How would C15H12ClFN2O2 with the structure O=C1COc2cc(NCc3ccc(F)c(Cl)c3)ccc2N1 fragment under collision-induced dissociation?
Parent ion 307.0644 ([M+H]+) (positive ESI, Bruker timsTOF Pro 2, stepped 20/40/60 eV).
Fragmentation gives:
m/z 164.059  100, 143.006  62, 135.056  24, 136.063  19, 107.029  9, 80.049  6, 108.038  6, 94.052  5, 163.050  4
